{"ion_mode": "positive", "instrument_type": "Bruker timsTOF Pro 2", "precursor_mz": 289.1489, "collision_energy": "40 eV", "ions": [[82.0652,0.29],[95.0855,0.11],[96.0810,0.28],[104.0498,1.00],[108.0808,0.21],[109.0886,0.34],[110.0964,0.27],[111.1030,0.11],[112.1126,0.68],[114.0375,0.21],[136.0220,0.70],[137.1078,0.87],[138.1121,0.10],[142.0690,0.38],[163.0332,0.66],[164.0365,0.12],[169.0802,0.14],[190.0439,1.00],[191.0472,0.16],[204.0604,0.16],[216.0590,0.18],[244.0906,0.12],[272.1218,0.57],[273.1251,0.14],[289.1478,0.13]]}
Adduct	[M+H]+
Formula	C15H20N4S
Smiles	NCCC1CCN(c2nc(-c3ccccc3)ns2)CC1
